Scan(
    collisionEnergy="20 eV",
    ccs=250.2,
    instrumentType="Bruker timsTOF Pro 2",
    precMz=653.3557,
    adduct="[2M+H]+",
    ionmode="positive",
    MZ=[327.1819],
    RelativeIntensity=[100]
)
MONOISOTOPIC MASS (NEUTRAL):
326.1743
So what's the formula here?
C18H22N4O2
Label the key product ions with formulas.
327.1819 C18H23N4O2+
